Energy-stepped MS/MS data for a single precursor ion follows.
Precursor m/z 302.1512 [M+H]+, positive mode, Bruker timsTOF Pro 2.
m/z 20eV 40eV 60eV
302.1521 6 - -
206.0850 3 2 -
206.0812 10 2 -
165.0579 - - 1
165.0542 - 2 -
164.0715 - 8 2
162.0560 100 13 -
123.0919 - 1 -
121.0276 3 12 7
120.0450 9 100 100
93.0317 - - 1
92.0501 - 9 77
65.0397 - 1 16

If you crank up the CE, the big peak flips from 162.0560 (C9H8NO2+) to 120.0450 (C7H6NO+).
Write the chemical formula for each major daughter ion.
206.0812 C11H12NO3+, 162.0560 C9H8NO2+, 121.0276 C7H5O2+, 120.0450 C7H6NO+, 92.0501 C6H6N+
Neutral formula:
C16H19N3O3
Structure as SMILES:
CC(=O)Nc1ccc(C(=O)OCCn2nc(C)cc2C)cc1
